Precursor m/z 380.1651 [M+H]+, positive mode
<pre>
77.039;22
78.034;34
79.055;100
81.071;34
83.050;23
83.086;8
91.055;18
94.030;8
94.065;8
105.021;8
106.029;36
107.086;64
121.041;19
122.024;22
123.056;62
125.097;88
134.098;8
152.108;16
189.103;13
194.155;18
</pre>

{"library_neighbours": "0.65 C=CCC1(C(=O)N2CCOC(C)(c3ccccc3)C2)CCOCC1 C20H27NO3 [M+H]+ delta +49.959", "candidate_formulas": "C23H22FNO3 (-1.4 ppm), C18H31ClFNS2 (+2.0 ppm), C18H25N3O4S (+3.3 ppm), C15H29N3O4S2 (-5.6 ppm), C15H27ClFN5OS (-8.1 ppm); 85 CHNOPSFCl formulas within 10 ppm", "formula": "C18H25N3O4S", "smiles": "O=S(N)(=O)c1ccc(C(=O)N2CC(C)(C)OC3(CC4CCC3C4)C2)cn1", "instrument": "Bruker timsTOF Pro 2", "collision_energy": "60 eV", "ccs": "196.6"}
